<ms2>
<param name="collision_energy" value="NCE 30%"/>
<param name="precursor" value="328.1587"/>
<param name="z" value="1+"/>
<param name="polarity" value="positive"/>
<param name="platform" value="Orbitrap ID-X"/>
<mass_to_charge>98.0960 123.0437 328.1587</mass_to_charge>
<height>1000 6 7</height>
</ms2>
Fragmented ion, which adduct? [M+H]+
Possible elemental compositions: C9H25N7O2S2 (+0.9 ppm), C17H21N5S (-1.0 ppm), C13H24ClF2N3O2 (-3.3 ppm); 17 CHNOPSFCl formulas within 5 ppm
What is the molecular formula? C17H21N5S
Looking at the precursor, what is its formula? C17H22N5S+
Which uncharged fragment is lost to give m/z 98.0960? C11H10N4S
Structure, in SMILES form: c1ccc(CCc2nn3c(CN4CCCCC4)nnc3s2)cc1
